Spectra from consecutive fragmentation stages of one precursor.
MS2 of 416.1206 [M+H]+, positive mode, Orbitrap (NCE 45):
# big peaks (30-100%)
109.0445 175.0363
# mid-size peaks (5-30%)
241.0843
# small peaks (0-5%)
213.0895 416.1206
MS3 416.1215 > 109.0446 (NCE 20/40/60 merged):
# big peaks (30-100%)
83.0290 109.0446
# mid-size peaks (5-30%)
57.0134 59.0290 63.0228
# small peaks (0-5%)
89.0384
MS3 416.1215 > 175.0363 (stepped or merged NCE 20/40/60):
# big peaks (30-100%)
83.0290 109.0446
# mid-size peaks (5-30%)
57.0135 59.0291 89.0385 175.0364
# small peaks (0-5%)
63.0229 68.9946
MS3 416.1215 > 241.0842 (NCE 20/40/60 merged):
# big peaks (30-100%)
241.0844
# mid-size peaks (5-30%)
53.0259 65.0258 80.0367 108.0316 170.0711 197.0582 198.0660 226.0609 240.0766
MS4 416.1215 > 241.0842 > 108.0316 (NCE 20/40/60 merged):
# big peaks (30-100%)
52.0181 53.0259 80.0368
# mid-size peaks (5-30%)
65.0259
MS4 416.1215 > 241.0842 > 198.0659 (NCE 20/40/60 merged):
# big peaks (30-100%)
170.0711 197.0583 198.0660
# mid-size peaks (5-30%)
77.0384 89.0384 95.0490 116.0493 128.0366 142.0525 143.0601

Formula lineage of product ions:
C21H17F3N3O3+ -(C13H11N3O2)-> C8H6F3O+
formula	C21H16F3N3O3
smiles	COc1cccc(-c2cc3c(=O)n(Cc4ccccc4OC(F)(F)F)ccn3n2)c1
name	2-(3-methoxyphenyl)-5-{[2-(trifluoromethoxy)phenyl]methyl}-4H,5H-pyrazolo[1,5-a]pyrazin-4-one
